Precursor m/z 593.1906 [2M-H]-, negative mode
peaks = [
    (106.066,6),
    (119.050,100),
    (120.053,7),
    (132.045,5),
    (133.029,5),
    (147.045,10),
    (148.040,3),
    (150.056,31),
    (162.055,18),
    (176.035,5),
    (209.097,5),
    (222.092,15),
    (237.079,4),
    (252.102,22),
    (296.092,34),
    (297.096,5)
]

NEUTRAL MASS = 297.1001
FORMULA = C17H15NO4
FRAGMENTS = 296.092 C17H14NO4-; 150.056 C8H8NO2-; 119.050 C8H7O-
RDBE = 11
SMILES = O=C(O)c1cccc(CNC(=O)C2COc3ccccc32)c1
INSTRUMENT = Bruker timsTOF Pro 2
COLLISION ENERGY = 60 eV
CCS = 253.9
